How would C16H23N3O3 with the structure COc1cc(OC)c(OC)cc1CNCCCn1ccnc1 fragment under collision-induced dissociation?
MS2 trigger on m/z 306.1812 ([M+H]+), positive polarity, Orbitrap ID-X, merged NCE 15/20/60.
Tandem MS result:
- big peaks (over 30%): 151.0754 [C9H11O2+] 181.0858 [C10H13O3+]
- mid-size peaks (5 to 30%): 136.0520 [C8H8O2+] 306.1815 [C16H24N3O3+]
- small peaks (up to 5%): 91.0543 [C7H7+] 107.0491 [C7H7O+] 108.0570 [C7H8O+] 121.0285 [C7H5O2+] 138.0676 [C8H10O2+] 153.0911 [C9H13O2+] 238.1439 [C13H20NO3+]
